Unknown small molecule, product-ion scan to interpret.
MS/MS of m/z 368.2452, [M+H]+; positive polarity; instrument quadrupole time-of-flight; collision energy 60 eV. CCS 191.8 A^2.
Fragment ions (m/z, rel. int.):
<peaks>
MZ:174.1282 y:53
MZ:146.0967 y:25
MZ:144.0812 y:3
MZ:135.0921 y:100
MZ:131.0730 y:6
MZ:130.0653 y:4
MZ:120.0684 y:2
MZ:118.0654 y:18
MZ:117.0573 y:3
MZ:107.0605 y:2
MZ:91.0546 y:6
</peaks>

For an [M+H]+ ion, the uncharged species has mass 368.2452 - 1.0073 = 367.2379 Da.
Even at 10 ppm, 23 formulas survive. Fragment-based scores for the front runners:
C18H30FN5O2 -1.2 ppm, 100%
C21H29N5O +1.9 ppm, 100%
C19H34N3O2P -2.6 ppm, 100%
C20H34ClN3O -3.0 ppm, 97%
C18H33N5OS -7.2 ppm, 100%
Equal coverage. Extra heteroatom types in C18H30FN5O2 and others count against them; C21H29N5O stands (+1.9 ppm, RDBE 10).
Peak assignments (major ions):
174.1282 C12H16N+, loss of C9H14N4O
146.0967 C10H12N+, loss of C11H18N4O
135.0921 C8H11N2+, loss of C13H19N3O
131.0730 C9H9N+, loss of C12H21N4O
118.0654 C8H8N+, loss of C13H22N4O
Give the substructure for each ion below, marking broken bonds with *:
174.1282 *Cc1ccccc1N1CCCCC1
135.0921 *Cc1cn2c(n1)CCCC2
The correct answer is 3-({5H,6H,7H,8H-imidazo[1,2-a]pyridin-2-yl}methyl)-1-{[2-(piperidin-1-yl)phenyl]methyl}urea, C21H29N5O, SMILES O=C(NCc1cn2c(n1)CCCC2)NCc1ccccc1N1CCCCC1.
